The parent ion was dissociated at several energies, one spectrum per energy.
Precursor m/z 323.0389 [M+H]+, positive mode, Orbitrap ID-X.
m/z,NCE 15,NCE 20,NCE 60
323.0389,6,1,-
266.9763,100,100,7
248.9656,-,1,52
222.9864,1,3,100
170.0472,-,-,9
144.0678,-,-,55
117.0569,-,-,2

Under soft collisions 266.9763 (C10H8BrN2O2+) leads; under hard collisions 222.9864 (C9H8BrN2+) leads.
Q: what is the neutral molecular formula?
C14H15BrN2O2
Structure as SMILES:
CC(C)(C)OC(=O)Nc1cnc2ccc(Br)cc2c1
